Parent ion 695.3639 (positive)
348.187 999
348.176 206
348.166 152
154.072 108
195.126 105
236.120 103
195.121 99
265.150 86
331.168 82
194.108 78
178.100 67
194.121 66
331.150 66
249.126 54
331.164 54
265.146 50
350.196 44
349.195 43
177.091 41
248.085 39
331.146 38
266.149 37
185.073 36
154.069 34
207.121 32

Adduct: [2M+H]+
What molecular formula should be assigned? C17H25N5OS
Product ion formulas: 248.085 C12H14N3OS+, 236.120 C12H18N3S+, 195.126 C9H15N4O+
Which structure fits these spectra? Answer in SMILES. CC(C)Cc1ncc(CNC2CCC(=O)NC2c2cnn(C)c2)s1
Common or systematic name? (5R,6S)-6-(1-methyl-1H-pyrazol-4-yl)-5-({[2-(2-methylpropyl)-1,3-thiazol-5-yl]methyl}amino)piperidin-2-one
Instrument: Bruker timsTOF Pro 2
CE: 40 eV
